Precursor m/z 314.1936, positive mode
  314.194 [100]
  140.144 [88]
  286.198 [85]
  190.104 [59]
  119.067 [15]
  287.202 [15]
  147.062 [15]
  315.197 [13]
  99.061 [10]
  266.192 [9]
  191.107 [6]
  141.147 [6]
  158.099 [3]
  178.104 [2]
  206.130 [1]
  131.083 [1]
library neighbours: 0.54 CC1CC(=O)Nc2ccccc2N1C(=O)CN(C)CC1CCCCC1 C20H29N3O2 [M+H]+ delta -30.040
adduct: [M+H-NH3]+
formula: C17H28F2N2O2
fragments: 286.198 C16H26F2NO+; 190.104 C9H14F2NO+; 140.144 C9H18N+
smiles: NC(=O)CN(CCC1CCCCC1)C(=O)C1CCCC(F)(F)C1
name: 2-[N-(2-cyclohexylethyl)-1-(3,3-difluorocyclohexyl)formamido]acetamide
instrument: Bruker timsTOF Pro 2
collision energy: 20 eV
ccs: 182.1
